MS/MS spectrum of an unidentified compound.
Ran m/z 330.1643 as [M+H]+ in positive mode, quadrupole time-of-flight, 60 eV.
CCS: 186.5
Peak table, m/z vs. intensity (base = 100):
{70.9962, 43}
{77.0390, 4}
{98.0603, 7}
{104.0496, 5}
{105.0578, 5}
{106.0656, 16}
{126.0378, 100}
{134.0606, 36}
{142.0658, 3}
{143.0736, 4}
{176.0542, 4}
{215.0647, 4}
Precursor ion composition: C18H24N3OS+. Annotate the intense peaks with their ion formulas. 134.0606 C8H8NO+, 126.0378 C6H8NS+, 106.0656 C7H8N+. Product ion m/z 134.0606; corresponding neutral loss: C10H16N2S. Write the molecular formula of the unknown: C18H23N3OS. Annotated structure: O=C(c1ccc(NCc2csc(CC)n2)c(C)c1)N1CCCC1.
